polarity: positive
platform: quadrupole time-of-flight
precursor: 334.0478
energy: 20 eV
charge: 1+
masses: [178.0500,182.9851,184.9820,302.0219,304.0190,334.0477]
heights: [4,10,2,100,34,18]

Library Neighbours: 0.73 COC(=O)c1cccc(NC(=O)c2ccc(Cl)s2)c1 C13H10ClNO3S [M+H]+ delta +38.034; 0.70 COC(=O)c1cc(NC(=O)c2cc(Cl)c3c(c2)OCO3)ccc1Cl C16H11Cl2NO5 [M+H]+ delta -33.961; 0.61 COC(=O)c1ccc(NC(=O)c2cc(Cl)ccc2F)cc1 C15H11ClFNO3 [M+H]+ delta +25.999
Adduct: [M+H]+
Candidate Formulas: C16H12ClNO5 (+0.4 ppm), C9H12ClN7O3S (-1.7 ppm), C10H10F2N5O4P (-10.0 ppm); 97 CHNOPSFCl formulas within 10 ppm
Formula: C16H12ClNO5
Fragments: 302.0219 C15H9ClNO4+, 182.9851 C8H4ClO3+, 178.0500 C9H8NO3+
Neutral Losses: CH4O (methanol) to 302.0219
Rdbe: 11
Name: methyl 3-(7-chloro-1,3-dioxaindane-5-amido)benzoate
Smiles: COC(=O)c1cccc(NC(=O)c2cc(Cl)c3c(c2)OCO3)c1
